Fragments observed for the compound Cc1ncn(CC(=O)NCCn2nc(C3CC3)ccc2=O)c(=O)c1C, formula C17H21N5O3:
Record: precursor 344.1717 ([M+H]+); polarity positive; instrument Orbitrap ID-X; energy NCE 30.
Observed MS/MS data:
137.0708 / 42; 155.0814 / 82;
163.0866 / 73; 165.0657 / 1000;
180.1132 / 51
